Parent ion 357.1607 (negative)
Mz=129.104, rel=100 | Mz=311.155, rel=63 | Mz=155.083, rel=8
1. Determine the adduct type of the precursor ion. [M+HCOO]-
2. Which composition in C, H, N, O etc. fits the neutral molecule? C14H24N4O2S
3. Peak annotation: 311.155 C14H23N4O2S-; 155.083 C7H11N2O2-; 129.104 C6H13N2O-
4. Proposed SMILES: CCC(NC(=O)NCC(=O)NCC(C)C)c1nc(C)cs1
5. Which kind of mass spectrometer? Bruker timsTOF Pro 2
6. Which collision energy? stepped 20/40/60 eV
7. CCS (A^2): 189.3
